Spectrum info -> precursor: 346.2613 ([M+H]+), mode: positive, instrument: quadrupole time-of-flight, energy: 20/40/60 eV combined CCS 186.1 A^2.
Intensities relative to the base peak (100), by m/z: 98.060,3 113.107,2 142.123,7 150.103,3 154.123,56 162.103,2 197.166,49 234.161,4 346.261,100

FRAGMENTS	197.166 C11H21N2O+, 154.123 C9H16NO+, 150.103 C8H12N3+, 142.123 C8H16NO+
FORMULA	C19H31N5O
RDBE	7
SMILES	CC(C)(C)C(=O)N1CCCN(Cc2nnc(C3CC3)n2C2CC2)CC1
